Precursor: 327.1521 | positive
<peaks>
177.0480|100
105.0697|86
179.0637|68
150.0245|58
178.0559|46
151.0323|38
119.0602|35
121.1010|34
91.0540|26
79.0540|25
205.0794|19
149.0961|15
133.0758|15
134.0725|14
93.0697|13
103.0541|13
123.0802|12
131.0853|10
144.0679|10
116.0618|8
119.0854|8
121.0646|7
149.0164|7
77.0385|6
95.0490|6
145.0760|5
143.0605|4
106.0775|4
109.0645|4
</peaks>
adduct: [M+H]+
candidate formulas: C18H24ClFO2 (-0.2 ppm), C11H26N4O3S2 (+0.6 ppm), C19H22N2OS (-1.4 ppm), C11H24ClFN6S (-2.3 ppm), C15H25ClF2O3 (-3.7 ppm); 19 CHNOPSFCl formulas within 5 ppm
formula: C19H22N2OS
fragments: 179.0637 C9H11N2S+; 178.0559 C9H10N2S+; 177.0480 C9H9N2S+; 151.0323 C7H7N2S+; 150.0245 C7H6N2S+; 121.1010 C9H13+; 119.0602 C7H7N2+; 105.0697 C8H9+
smiles: CCn1c(SCCOc2ccc(C)c(C)c2)nc2ccccc21
instrument: Orbitrap ID-X
collision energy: 60% (normalized)
